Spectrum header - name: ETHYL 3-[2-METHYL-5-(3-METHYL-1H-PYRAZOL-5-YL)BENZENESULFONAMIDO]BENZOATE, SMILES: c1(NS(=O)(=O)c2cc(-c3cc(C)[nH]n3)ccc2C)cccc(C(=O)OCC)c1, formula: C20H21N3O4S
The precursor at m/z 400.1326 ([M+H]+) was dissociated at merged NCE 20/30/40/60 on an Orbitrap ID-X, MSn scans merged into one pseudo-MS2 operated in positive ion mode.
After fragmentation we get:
Tall (>30%): 354.091 [C18H16N3O3S+], 400.133 [C20H22N3O4S+]. Medium (5-30%): 119.037 [C7H5NO+], 171.092 [C11H11N2+], 172.100 [C11H12N2+], 219.105, 247.111, 262.134.
